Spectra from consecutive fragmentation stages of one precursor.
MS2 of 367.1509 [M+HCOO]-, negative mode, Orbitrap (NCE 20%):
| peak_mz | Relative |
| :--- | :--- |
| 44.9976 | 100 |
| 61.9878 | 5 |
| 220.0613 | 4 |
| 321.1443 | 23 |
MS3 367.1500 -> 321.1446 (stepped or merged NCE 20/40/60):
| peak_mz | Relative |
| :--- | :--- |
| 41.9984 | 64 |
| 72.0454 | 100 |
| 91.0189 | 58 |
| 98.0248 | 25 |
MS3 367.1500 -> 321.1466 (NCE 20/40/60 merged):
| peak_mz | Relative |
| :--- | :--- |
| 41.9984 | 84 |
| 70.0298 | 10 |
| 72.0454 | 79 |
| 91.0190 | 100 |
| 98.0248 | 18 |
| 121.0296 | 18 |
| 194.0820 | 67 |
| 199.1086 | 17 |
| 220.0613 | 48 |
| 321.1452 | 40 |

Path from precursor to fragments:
C17H23N2O7- -(CH2O2)-> C16H21N2O5-
C17H23N2O7- -(CH2O2)-> C16H21N2O5-
{"formula": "C16H22N2O5", "smiles": "CC(O)(CNC(=O)NC1CCOCC1)c1ccc2c(c1)OCO2"}
